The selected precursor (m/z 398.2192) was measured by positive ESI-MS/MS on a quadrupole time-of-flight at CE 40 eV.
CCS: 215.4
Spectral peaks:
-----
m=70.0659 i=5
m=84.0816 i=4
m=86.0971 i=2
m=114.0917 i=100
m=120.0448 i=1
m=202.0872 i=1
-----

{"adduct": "[M+H]+", "formula": "C21H27N5O3", "name": "4-(2-methylcyclopropaneamido)-N-{1-[2-(morpholin-4-yl)ethyl]-1H-pyrazol-4-yl}benzamide", "smiles": "CC1CC1C(=O)Nc1ccc(C(=O)Nc2cnn(CCN3CCOCC3)c2)cc1"}
